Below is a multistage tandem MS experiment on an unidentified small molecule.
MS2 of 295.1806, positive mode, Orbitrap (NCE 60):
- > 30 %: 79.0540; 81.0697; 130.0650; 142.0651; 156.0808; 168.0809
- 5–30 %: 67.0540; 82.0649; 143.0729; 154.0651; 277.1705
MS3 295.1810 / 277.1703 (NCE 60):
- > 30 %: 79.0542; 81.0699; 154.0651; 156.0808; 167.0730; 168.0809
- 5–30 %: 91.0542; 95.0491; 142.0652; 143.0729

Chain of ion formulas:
C19H23N2O+, minus H2O gives C19H21N2+
adduct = [M+H]+
formula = C19H22N2O
np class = Alkaloids > Tryptophan alkaloids
smiles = c1cc(C(O)C2CC3CCN2CC3C=C)c2ccccc2n1
